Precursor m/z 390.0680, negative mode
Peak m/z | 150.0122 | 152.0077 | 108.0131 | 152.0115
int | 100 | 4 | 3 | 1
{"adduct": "[M-H]-", "candidate_formulas": "C18H18ClN3O3S (-1.2 ppm), C14H16F2N3O6P (+2.0 ppm), C18H21Cl2F2NS (+3.3 ppm), C13H18FN5O4S2 (-8.0 ppm); 173 CHNOPSFCl formulas within 10 ppm", "formula": "C18H18ClN3O3S", "precursor_ion": "C18H17ClN3O3S-", "fragments": "150.0122 C8H5ClN-; 108.0131 C2H6NO2S-", "rdbe": "11", "groups": "amide, sulfonamide, benzene ring, indole, aryl chloride", "smiles": "CN(C)S(=O)(=O)c1cccc(CNC(=O)c2[nH]c3ccccc3c2Cl)c1", "instrument": "Bruker timsTOF Pro 2", "collision_energy": "60 eV", "ccs": "183.4"}
